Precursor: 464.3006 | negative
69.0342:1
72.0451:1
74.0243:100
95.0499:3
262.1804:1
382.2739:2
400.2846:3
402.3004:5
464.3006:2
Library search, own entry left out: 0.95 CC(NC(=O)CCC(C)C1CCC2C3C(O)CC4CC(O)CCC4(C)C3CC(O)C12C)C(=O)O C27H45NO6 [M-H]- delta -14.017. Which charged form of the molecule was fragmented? [M-H]-. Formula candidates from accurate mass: C26H43NO6 (-2.5 ppm), C24H42F3NO4 (+2.8 ppm), C20H41F2N7OS (+3.7 ppm); 20 CHNOPSFCl formulas within 5 ppm. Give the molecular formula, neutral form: C26H43NO6. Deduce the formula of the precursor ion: C26H42NO6-. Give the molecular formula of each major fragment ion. 402.3004 C25H40NO3-, 400.2846 C25H38NO3-, 74.0243 C2H4NO2-. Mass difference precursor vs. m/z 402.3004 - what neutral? CH2O3. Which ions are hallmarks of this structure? 74.0243 = glycinate. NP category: Terpenoids; Steroids; Cholane steroids. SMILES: CC(CCC(=O)NCC(=O)O)C1CCC2C3C(O)CC4CC(O)CCC4(C)C3CC(O)C12C. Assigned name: Glycocholic acid. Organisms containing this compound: Homo sapiens. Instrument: Orbitrap ID-X. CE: 60% (normalized).
